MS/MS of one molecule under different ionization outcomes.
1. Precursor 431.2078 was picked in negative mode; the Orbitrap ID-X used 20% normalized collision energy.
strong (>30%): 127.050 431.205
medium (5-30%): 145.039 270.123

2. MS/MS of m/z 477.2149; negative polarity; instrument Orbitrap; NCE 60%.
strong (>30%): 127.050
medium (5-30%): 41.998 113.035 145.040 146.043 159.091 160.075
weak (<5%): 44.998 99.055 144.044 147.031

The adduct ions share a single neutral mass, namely 432.2151 from 431.2078 as [M-H]-; 432.2167 from 477.2149 as [M+HCOO]-.
- Anyone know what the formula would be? C25H28N4O3
- Product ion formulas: from the [M-H]- precursor, 270.123 C15H16N3O2-; 127.050 C5H7N2O2-
- What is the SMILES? CCC(NC(=O)c1cc2cc(OC)ccc2n1C)C(=O)NCCc1c[nH]c2ccccc12
